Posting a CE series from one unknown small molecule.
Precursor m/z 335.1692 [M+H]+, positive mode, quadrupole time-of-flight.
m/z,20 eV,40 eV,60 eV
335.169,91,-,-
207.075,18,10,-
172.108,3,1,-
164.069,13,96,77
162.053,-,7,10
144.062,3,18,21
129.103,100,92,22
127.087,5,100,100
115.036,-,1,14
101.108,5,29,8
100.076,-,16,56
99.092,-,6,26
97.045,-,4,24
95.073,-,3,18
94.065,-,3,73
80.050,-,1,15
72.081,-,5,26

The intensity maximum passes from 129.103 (C6H13N2O+) at low energy to 127.087 (C6H11N2O+) at high energy.
1. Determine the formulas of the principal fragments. 207.075 C8H10F3N2O+, 164.069 C7H9F3N+, 144.062 C7H8F2N+, 129.103 C6H13N2O+, 127.087 C6H11N2O+, 101.108 C5H13N2+, 100.076 C5H10NO+, 99.092 C5H11N2+
2. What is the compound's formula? C14H21F3N4O2
3. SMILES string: CCN1CCN(C(=O)NCC23CNCC2(C(F)(F)F)C3)CC1=O
